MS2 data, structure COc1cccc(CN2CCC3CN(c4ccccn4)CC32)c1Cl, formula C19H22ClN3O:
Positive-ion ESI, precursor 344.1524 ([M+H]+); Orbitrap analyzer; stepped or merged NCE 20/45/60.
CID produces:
Peak: 91.0539 / 4
Peak: 94.0649 / 3
Peak: 95.0601 / 3
Peak: 95.0727 / 3
Peak: 105.0331 / 7
Peak: 107.0601 / 6
Peak: 119.0601 / 2
Peak: 121.0757 / 2
Peak: 125.0149 / 7
Peak: 145.0757 / 3
Peak: 148.0866 / 4
Peak: 155.0255 / 75
Peak: 173.1073 / 18
Peak: 188.1181 / 3
Peak: 250.0992 / 26
Peak: 344.1522 / 100
